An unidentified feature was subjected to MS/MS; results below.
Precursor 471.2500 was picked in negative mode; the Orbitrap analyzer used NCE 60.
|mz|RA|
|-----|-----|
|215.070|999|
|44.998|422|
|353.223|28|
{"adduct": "[M+HCOO]-", "formula": "C25H34N2O4", "groups": "amide, secondary amine, benzene ring, piperidine", "smiles": "CC1(C)CC(NC(=O)C(C)Oc2cc(C)cc3oc(=O)c4c(c23)CCC4)CC(C)(C)N1"}
